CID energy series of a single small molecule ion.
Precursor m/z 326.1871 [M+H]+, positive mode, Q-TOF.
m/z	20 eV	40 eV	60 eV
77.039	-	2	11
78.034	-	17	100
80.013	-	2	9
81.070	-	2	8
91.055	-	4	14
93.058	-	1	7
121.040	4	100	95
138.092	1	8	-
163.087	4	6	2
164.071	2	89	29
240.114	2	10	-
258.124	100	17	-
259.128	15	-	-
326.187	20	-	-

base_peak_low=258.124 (C14H16N3O2+); base_peak_high=78.034 (C5H4N+)
Which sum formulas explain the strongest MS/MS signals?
258.124 C14H16N3O2+, 240.114 C14H14N3O+, 164.071 C9H10NO2+, 121.040 C6H5N2O+, 78.034 C5H4N+
What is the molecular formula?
C19H23N3O2
Best-matching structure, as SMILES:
O=C(c1noc2c1CCCCC2)N(c1ccccn1)C1CCCC1
